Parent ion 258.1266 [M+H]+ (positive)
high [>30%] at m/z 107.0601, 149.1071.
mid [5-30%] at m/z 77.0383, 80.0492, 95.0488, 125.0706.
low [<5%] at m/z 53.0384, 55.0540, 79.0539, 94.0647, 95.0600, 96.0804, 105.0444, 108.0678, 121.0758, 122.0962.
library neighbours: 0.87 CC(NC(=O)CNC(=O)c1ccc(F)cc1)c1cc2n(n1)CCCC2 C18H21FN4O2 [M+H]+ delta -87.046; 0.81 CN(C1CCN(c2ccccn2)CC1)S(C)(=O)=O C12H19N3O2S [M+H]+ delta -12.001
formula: C11H19N3O2S
groups: sulfonamide, pyrazole
smiles: CCS(=O)(=O)NC(C)c1cc2n(n1)CCCC2
instrument: Orbitrap ID-X
collision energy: 60% (normalized)
